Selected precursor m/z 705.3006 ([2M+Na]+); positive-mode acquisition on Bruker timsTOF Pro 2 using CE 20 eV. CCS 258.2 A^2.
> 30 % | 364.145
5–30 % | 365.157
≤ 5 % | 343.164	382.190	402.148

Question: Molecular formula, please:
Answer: C19H20FN3O2
